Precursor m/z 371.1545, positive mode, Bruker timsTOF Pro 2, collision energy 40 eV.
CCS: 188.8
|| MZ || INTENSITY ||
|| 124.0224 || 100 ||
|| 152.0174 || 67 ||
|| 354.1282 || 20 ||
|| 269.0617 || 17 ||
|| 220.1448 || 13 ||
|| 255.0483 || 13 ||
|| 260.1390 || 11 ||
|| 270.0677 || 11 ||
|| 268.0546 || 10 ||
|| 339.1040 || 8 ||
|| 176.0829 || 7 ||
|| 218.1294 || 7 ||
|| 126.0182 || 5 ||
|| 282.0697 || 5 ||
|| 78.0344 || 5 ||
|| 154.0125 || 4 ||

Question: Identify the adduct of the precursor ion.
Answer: [M+H]+
Question: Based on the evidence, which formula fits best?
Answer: C19H22N4O2S
Question: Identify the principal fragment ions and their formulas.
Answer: 354.1282 C19H20N3O2S+; 152.0174 C7H6NOS+; 124.0224 C6H6NS+
Question: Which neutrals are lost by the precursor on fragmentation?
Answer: H3N (ammonia) to 354.1282
Question: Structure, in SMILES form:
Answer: N#Cc1c(C)c(C)n(CC2CCCO2)c1NC(=O)CSc1ccccn1
